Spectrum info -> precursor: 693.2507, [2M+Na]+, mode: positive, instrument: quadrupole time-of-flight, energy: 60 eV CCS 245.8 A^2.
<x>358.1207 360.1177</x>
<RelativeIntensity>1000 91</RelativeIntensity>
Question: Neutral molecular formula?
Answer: C16H21N3O3S
